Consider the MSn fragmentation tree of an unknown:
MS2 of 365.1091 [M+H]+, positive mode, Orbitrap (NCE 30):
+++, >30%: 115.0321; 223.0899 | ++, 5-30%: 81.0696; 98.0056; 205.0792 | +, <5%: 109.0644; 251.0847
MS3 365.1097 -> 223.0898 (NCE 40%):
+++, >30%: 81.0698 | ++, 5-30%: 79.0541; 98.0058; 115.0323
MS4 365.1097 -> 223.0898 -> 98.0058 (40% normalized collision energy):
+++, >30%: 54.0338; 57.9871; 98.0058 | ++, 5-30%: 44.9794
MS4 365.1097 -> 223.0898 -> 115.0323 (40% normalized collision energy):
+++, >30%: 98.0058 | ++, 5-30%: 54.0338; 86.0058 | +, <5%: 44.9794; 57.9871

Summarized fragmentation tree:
C16H21N4O2S2+ -(C5H6N2OS)-> C11H15N2OS+ -(C7H11NO)-> C4H4NS+
C16H21N4O2S2+ -(C5H6N2OS)-> C11H15N2OS+ -(C7H8O)-> C4H7N2S+
1. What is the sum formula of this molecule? C16H20N4O2S2
2. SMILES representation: O=C(NCc1nccs1)C1CCC(C(=O)NCc2nccs2)CC1
